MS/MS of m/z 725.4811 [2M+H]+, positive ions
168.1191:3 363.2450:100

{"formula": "C21H31FN2O2", "instrument": "Bruker timsTOF Pro 2", "collision_energy": "40 eV", "ccs": "283.5"}
